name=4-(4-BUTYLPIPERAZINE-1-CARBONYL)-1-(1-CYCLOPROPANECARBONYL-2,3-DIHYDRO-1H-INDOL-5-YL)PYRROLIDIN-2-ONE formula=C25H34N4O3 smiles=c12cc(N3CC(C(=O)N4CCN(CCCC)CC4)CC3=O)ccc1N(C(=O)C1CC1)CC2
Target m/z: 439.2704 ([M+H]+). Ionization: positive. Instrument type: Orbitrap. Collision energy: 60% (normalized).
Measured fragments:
strong (>30%): 147.092 215.118
medium (5-30%): 154.123 197.165 225.160
weak (<5%): 69.033 120.081 141.139 143.154
